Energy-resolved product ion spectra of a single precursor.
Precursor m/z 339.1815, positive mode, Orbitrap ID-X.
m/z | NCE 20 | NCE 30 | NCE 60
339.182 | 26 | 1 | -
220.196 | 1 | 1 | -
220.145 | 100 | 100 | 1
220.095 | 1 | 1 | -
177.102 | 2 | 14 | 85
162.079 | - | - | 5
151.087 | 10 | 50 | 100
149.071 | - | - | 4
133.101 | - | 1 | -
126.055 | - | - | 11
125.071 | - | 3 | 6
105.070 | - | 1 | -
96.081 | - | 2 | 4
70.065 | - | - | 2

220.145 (C12H18N3O+) rules the low-energy spectrum, and 151.087 (C8H11N2O+) rules the high-energy one.
Adduct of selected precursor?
[M+H]+
Fragment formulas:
220.145 C12H18N3O+, 177.102 C10H13N2O+, 151.087 C8H11N2O+
MolecularFormula:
C19H22N4O2
Compound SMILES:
COc1ccnc(N2CCN(C(C)c3nc4ccccc4o3)CC2)c1
Name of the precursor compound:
2-{1-[4-(4-methoxypyridin-2-yl)piperazin-1-yl]ethyl}-1,3-benzoxazole
